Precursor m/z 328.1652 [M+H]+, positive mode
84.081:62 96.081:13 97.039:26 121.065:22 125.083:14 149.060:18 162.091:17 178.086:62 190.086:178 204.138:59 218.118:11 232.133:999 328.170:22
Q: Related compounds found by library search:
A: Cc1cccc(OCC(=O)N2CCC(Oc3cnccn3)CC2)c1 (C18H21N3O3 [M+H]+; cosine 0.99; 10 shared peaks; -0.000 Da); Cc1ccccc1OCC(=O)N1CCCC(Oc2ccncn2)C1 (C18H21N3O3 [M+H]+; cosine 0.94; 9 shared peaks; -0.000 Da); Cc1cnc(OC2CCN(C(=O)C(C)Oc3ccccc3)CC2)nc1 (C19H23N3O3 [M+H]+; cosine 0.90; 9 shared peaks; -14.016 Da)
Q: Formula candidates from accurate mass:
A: C16H23F2N3S (-0.5 ppm), C18H21N3O3 (-1.1 ppm), C13H22ClN7O (+1.5 ppm), C13H30ClN3S2 (+2.9 ppm); 18 CHNOPSFCl formulas within 5 ppm
Q: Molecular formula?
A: C18H21N3O3
Q: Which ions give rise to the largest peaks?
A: 232.133 C14H18NO2+, 204.138 C13H18NO+, 190.086 C11H12NO2+, 178.086 C10H12NO2+, 84.081 C5H10N+
Q: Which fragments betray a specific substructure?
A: 84.081 = tetrahydropyridinium (piperidine type)
Q: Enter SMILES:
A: Cc1ccccc1OCC(=O)N1CCC(Oc2cccnn2)CC1
Q: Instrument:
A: Orbitrap ID-X
Q: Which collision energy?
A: NCE 15%
